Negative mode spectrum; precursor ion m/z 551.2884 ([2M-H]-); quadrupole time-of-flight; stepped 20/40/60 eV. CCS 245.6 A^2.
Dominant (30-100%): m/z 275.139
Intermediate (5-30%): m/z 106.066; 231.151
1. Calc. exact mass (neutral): 276.1474
2. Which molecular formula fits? C15H20N2O3
3. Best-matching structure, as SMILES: O=C(CN(C)C1CCC1)Nc1cc(C)cc(C(=O)O)c1
